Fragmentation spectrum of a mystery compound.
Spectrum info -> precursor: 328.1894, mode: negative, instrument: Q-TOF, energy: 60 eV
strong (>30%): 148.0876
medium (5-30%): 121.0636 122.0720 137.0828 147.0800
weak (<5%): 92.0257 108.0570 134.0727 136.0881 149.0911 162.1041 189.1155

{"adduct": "[M-H]-", "formula": "C16H23N7O", "name": "N4-{[(2R,5S)-5-(3-cyclopropyl-1H-1,2,4-triazol-5-yl)oxolan-2-yl]methyl}-N2,N2-dimethylpyrimidine-2,4-diamine", "smiles": "CN(C)c1nccc(NCC2CCC(c3nc(C4CC4)n[nH]3)O2)n1"}
